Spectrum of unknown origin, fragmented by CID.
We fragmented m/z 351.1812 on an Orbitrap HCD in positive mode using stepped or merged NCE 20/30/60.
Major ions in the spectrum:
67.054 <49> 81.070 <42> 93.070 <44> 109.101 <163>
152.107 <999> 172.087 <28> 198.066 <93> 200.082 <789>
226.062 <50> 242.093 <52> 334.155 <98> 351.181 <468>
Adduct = [M+H]+
Formula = C20H22N4O2
Smiles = c12ccc(NC(=O)CC3CC4CCC(C3)N4)cc1[nH]c(-c1ccco1)n2
